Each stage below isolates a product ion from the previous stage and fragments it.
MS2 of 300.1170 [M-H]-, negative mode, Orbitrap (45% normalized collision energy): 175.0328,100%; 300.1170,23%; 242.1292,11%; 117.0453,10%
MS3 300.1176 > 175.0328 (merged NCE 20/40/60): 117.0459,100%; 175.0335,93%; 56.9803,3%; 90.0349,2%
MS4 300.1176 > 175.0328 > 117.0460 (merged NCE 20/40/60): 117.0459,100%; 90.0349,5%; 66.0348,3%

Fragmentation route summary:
C16H18N3OS- -(C7H11NO)-> C9H7N2S- -(C2H2S)-> C7H5N2-
Which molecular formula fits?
C16H19N3OS
Structure, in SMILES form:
c1cc(-c2nccs2)ccc1NC(=O)CCC1CCNC1
